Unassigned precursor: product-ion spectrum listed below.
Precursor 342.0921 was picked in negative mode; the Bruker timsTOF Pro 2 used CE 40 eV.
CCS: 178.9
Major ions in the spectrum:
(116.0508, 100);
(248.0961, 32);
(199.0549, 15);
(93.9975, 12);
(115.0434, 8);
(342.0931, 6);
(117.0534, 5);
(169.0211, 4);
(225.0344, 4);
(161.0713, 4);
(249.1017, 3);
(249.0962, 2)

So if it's [M-H]-, the molecule itself is 342.0921 + 1.0073 = 343.0994 Da.
At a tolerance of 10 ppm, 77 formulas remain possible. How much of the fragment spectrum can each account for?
C15H11F2N7O +0.2 ppm, 98%
C17H17N3O3S +0.9 ppm, 100%
C12H12F3N7O2 -3.2 ppm, 98%
Formula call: C17H17N3O3S | +0.9 ppm | RDBE 11
Explaining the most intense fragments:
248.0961 C16H12N2O-, loss of CH4NO2S
199.0549 C8H11N2O2S-, loss of C9H5NO
169.0211 C7H7NO2S-, loss of C10H9N2O
161.0713 C9H9N2O-, loss of C8H7NO2S
116.0508 C8H6N-, loss of C9H10N2O3S
115.0434 C8H5N-, loss of C9H11N2O3S
93.9975 CH4NO2S-, loss of C16H12N2O
Final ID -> CNS(=O)(=O)c1cc(NC(=O)c2ccc3[nH]ccc3c2)ccc1C | C17H17N3O3S
